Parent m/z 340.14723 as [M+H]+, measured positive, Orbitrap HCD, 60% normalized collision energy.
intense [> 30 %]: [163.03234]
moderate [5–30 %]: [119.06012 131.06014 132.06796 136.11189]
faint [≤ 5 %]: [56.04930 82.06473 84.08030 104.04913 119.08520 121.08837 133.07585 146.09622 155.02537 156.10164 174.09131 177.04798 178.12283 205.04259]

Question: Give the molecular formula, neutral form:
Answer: C19H21N3OS
Question: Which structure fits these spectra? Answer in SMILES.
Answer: c1cccc2nc(CSCC(=O)Nc3c(C)cc(C)cc3C)[nH]c12
